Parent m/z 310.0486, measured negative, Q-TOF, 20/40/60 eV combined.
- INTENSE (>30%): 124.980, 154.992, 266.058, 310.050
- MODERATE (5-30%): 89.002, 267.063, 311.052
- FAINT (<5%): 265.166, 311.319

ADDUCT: [M-H]-
FORMULA: C14H14ClNO5
GROUPS: carboxylic acid; amide; benzene ring; piperidine; aryl chloride
SMILES: O=C(O)C1CCCN(C(=O)c2cc(Cl)c3c(c2)OCO3)C1
